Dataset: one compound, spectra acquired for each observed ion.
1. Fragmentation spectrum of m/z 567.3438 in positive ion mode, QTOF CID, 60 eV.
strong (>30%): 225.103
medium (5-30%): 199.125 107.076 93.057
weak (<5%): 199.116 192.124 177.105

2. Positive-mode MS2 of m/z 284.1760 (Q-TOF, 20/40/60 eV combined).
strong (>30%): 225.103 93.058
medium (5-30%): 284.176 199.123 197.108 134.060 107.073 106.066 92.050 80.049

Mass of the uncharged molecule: 283.1683 from 567.3438 as [2M+H]+, 283.1687 from 284.1760 as [M+H]+.
- Empirical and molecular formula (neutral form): C17H21N3O
- Note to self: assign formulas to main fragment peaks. from the [2M+H]+ precursor, 199.125 C13H15N2+; 107.076 C7H9N+; 93.057 C6H7N+
- Tentative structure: Cc1cc(NCc2ccncc2)ccc1C(=O)NC(C)C
